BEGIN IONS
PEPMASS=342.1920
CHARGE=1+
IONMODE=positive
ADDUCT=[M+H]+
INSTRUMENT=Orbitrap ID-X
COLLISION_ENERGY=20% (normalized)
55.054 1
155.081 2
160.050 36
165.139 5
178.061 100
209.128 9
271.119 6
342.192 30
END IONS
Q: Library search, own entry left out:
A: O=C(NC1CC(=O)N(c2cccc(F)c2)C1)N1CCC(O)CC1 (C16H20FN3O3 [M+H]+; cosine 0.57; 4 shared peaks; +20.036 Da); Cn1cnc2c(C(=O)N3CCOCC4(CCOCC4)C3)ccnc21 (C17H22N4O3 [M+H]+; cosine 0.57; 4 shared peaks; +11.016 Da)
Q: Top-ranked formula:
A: C18H23N5O2
Q: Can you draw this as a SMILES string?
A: C1CCC(C(=O)NCC2CC2)CN1C(=O)c1cnn2ccc(C)nc12
